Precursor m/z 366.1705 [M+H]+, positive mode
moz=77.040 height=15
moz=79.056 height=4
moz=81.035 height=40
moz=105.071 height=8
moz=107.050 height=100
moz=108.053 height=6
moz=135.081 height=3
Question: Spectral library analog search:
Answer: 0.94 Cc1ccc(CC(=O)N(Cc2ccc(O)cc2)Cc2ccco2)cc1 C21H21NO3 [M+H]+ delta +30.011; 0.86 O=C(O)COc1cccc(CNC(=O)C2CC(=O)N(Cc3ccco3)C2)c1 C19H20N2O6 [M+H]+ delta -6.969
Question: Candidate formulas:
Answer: C9H22F3N7O5 (-0.6 ppm), C22H23NO4 (+1.4 ppm), C12H25Cl2N9 (+6.1 ppm), C14H24FN3O7 (+9.3 ppm); 63 CHNOPSFCl formulas within 10 ppm
Question: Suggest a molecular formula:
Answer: C22H23NO4
Question: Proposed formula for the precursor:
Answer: C22H24NO4+
Question: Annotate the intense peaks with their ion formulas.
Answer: 107.050 C7H7O+; 81.035 C5H5O+; 77.040 C6H5+
Question: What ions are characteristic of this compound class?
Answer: 107.050 = hydroxybenzyl; 77.040 = phenyl
Question: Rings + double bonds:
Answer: 12
Question: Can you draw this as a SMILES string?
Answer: Cc1ccc(C)c(OCC(=O)N(Cc2ccc(O)cc2)Cc2ccco2)c1
Question: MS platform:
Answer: Bruker timsTOF Pro 2
Question: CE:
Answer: 60 eV
Question: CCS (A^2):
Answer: 192.3
